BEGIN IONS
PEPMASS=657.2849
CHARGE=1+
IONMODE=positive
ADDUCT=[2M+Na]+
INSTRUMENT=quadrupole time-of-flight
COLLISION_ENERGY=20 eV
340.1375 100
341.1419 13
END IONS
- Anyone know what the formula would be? C15H19N5O3
- What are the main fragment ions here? 340.1375 C15H19N5NaO3+
